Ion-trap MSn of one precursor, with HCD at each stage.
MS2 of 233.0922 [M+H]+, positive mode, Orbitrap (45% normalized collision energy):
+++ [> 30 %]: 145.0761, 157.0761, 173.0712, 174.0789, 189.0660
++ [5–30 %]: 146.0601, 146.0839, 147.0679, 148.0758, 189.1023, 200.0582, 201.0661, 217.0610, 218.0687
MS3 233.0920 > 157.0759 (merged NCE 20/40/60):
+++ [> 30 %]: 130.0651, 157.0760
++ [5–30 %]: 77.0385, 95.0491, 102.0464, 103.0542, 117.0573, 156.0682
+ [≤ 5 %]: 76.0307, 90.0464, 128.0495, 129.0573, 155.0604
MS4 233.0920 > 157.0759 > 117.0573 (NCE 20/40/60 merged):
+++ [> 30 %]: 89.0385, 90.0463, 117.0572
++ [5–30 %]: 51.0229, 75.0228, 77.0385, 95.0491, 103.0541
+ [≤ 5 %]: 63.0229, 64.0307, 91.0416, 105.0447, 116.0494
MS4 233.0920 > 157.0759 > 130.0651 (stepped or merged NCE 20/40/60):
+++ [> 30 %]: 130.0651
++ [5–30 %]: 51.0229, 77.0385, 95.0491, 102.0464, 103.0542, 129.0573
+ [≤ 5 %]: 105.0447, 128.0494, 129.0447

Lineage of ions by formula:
C12H13N2O3+ -(C2H4O3)-> C10H9N2+ -(C2H2N)-> C8H7N+
C12H13N2O3+ -(C2H4O3)-> C10H9N2+ -(CHN)-> C9H8N+
FORMULA	C12H12N2O3
SMILES	COc1ccccc1-n1ncc(C(=O)O)c1C
NAME	1-(2-methoxyphenyl)-5-methyl-1H-pyrazole-4-carboxylic acid
